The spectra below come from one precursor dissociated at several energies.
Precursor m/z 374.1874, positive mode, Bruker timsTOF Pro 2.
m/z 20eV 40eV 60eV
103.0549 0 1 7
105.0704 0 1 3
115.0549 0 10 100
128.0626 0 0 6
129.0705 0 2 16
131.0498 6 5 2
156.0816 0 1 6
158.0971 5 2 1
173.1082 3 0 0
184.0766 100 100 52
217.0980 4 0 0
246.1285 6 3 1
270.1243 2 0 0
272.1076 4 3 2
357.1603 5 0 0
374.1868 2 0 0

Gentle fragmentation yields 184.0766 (C12H10NO+) as the main ion, while stronger fragmentation makes 115.0549 (C9H7+) the main ion.
{"adduct": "[M+H]+", "fragments": "184.0766 C12H10NO+; 129.0705 C10H9+; 115.0549 C9H7+", "formula": "C23H23N3O2", "smiles": "Cn1c(C(=O)N2CCNC(=O)CC2c2ccccc2)ccc1-c1ccccc1", "name": "1-(1-methyl-5-phenyl-1H-pyrrole-2-carbonyl)-7-phenyl-1,4-diazepan-5-one"}
